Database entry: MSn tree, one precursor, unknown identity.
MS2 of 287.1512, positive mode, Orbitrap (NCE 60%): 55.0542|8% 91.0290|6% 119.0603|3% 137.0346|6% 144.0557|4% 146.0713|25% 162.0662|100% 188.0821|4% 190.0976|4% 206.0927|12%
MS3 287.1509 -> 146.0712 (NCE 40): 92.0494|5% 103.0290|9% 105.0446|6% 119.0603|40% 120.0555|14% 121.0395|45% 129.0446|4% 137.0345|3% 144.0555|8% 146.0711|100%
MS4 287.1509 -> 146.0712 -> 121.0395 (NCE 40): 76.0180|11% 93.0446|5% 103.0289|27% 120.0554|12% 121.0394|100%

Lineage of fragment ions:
C15H19N4O2+ -(C7H11NO2)-> C8H8N3+
Identify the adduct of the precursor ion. [M+H]+. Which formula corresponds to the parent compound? C15H18N4O2. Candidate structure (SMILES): CC1(c2nc(-c3ccnc(N4CCOCC4)c3)no2)CC1.
